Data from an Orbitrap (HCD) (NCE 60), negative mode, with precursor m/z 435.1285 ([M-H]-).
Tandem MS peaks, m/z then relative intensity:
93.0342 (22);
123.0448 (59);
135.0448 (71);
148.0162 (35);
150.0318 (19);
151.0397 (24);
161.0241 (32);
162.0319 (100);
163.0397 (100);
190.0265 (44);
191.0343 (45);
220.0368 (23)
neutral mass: 436.1369
precursor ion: C21H23O10-
fragments: 191.0343 C10H7O4-; 163.0397 C9H7O3-; 162.0319 C9H6O3-; 135.0448 C8H7O2-; 123.0448 C7H7O2-
formula: C21H24O10
rdbe: 10
class: Chalcones and dihydrochalcones
np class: Shikimates and Phenylpropanoids > Flavonoids > Chalcones
groups: ketone; phenol; alcohol; benzene ring
smiles: O=C(c1ccc(O)c(C2OC(CO)C(O)C(O)C2O)c1O)C(O)Cc1ccc(O)cc1
name: Coatlin A
reported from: Pterocarpus marsupium, Crotalaria trichotoma
